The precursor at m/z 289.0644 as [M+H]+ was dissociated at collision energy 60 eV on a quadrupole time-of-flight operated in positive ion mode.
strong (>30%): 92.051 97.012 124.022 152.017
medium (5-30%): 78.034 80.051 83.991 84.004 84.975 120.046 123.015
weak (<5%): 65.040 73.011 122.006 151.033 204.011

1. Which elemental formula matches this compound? C14H12N2O3S
2. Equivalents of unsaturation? 10
3. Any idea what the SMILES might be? C1CC1c1nc(C(=O)Nc2ccc(C(=O)O)cc2)cs1
